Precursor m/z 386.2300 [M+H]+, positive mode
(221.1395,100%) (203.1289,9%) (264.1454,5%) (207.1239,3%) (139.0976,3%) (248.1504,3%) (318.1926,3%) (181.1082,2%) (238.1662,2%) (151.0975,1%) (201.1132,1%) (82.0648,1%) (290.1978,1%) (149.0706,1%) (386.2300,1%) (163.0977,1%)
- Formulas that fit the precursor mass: C19H27N7O2 (+0.3 ppm), C24H29F2NO (+2.6 ppm), C24H32FNS (-3.2 ppm), C17H32N5O3P (-4.0 ppm); 22 CHNOPSFCl formulas within 5 ppm
- Which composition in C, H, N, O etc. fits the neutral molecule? C19H27N7O2
- Product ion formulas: 264.1454 C12H18N5O2+; 221.1395 C11H17N4O+; 203.1289 C11H15N4+
- SMILES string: CN(C)c1cc(N2CC(O)CC2CNC(=O)C2CC(n3ccnc3)C2)ncn1
- MS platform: Orbitrap ID-X
- Energy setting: NCE 45
